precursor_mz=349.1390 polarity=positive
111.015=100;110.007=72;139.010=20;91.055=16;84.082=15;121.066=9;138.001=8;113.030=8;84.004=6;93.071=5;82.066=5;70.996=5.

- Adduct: [M+H]+
- Deduce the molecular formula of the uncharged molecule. C18H21FN2O2S
- Assigned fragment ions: 138.001 C6H4NOS+; 84.082 C5H10N+; 82.066 C5H8N+
- Propose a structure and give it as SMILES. Cc1ccc(OCc2nc(CC(=O)NCC3(CF)CC3)cs2)cc1
- Name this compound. N-{[1-(fluoromethyl)cyclopropyl]methyl}-2-{2-[(4-methylphenoxy)methyl]-1,3-thiazol-4-yl}acetamide
- Which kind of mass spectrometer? Bruker timsTOF Pro 2
- Which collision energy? 60 eV
- Collision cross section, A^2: 189.2
